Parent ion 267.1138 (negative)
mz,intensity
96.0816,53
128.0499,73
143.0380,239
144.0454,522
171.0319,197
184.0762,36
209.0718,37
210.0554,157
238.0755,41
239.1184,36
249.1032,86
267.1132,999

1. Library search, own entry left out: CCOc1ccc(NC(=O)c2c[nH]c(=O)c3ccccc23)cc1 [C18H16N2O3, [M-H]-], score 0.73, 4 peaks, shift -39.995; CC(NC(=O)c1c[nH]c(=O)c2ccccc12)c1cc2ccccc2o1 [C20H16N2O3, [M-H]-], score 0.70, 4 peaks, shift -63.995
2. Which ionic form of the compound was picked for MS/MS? [M-H]-
3. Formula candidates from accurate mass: C16H16N2O2 (-0.4 ppm), C8H18ClFN6O (-1.4 ppm), C14H21O3P (-6.5 ppm); 21 CHNOPSFCl formulas within 10 ppm
4. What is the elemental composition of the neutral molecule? C16H16N2O2
5. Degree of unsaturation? 10
6. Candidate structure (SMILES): C=CCN(CC=C)C(=O)c1c(O)cnc2ccccc12
7. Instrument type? Bruker timsTOF Pro 2
8. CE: 20 eV
9. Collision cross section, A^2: 161.0
